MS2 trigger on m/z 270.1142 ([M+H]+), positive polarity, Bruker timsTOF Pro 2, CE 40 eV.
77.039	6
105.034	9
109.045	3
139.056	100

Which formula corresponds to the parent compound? C13H16FNO4. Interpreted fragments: 139.056 C8H8FO+; 109.045 C7H6F+; 105.034 C7H5O+. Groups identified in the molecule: carboxylic acid, amide, methoxy, benzene ring, aryl fluoride. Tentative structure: c1(F)cc(CC(=O)NC(CC)C(=O)O)ccc1OC.
